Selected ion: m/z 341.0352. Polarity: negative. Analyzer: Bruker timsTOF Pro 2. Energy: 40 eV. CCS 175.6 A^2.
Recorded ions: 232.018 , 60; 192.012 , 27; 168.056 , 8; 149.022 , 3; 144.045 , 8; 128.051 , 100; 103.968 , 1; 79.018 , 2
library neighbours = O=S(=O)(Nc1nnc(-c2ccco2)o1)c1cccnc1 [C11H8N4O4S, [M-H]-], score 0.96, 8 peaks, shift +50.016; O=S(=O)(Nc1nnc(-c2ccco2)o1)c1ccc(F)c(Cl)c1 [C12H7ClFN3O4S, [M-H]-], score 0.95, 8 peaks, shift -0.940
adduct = [M-H]-
candidate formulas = C15H10N4O4S (+0.6 ppm), C14H8FN6O2P (-1.6 ppm), C8H18F3N2O3PS2 (-7.0 ppm); 126 CHNOPSFCl formulas within 10 ppm
formula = C15H10N4O4S
fragments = 192.012 C9H6NO2S-; 128.051 C9H6N-
groups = sulfonamide; benzene ring; pyridine; furan
name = N-[5-(furan-2-yl)-1,3,4-oxadiazol-2-yl]quinoline-5-sulfonamide
smiles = o1cccc1-c1nnc(NS(=O)(=O)c2cccc3ncccc23)o1
